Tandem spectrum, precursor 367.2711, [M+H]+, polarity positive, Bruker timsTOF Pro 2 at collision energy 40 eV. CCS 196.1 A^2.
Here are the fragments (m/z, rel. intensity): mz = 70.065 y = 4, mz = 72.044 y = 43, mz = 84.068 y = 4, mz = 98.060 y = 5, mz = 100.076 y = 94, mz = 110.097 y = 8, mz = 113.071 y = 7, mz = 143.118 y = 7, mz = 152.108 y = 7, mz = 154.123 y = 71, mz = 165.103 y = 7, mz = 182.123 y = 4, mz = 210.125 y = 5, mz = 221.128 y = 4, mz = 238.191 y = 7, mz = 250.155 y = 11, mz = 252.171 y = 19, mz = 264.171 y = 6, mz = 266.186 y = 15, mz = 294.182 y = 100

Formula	C19H34N4O3
Smiles	CCN(CC)C(=O)N1CCN(C2CCCN(C3CCOCC3)C2=O)CC1
